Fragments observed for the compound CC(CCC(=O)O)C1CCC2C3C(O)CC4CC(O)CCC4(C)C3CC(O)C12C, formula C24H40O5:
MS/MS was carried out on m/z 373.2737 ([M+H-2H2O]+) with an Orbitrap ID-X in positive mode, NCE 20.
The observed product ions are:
dominant [>30%]:
355.2627 [C24H35O2+]
intermediate [5-30%]:
245.1533 [C16H21O2+], 227.1427 [C16H19O+], 213.1636 [C16H21+], 159.1162 [C12H15+], 209.1320, 337.2526 [C24H33O+], 373.2738 [C24H37O3+], 319.2415, 199.1474 [C15H19+], 227.1793 [C17H23+], 145.1008 [C11H13+], 273.1843 [C18H25O2+]
minor [<5%]:
261.1841 [C17H25O2+], 247.1690 [C16H23O2+]
